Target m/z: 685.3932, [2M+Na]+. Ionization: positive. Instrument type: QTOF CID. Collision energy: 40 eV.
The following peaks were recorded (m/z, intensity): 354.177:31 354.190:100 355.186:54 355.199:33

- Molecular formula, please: C17H25N5O2
- State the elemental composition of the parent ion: C34H50N10NaO4+
- Annotated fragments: 354.190 C17H25N5NaO2+
